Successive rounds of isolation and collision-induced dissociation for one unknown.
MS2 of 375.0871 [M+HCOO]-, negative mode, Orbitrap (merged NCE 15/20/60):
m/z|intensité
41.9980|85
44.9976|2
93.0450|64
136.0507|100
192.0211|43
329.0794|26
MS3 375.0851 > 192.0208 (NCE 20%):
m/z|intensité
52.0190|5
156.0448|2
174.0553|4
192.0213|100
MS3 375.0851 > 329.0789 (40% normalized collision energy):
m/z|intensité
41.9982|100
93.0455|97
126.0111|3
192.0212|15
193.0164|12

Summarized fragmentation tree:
C17H16ClN4O4- -(CH2O2)-> C16H14ClN4O2-
- Which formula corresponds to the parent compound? C16H15ClN4O2
- Translate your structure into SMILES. O=C(Nc1cccnc1)NC1CC(=O)N(c2ccc(Cl)cc2)C1
